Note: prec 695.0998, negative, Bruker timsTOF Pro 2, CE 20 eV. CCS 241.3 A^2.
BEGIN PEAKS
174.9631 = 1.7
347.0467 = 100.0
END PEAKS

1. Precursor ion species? [2M-H]-
2. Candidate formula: C13H17ClN2O5S
3. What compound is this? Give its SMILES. CCC(NC(=O)C(C)NS(=O)(=O)c1ccc(Cl)cc1)C(=O)O
4. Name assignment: 2-[2-(4-chlorobenzenesulfonamido)propanamido]butanoic acid
